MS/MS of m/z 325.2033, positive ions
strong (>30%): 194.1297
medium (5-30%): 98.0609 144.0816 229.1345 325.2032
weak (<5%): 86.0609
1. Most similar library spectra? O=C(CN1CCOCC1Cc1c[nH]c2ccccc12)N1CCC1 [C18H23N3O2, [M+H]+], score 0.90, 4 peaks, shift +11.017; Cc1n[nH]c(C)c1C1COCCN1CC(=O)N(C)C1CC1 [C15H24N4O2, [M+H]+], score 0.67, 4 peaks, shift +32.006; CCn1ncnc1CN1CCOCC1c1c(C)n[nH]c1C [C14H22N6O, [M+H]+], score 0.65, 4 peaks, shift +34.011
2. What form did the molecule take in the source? [M+H]+
3. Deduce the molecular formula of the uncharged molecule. C19H24N4O
4. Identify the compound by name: 3-({4-[2-(1-methyl-1H-pyrazol-5-yl)ethyl]morpholin-3-yl}methyl)-1H-indole
5. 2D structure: Cn1nccc1CCN1CCOCC1Cc1c[nH]c2ccccc12
6. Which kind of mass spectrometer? Bruker timsTOF Pro 2
7. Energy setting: 20 eV
8. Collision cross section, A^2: 170.2
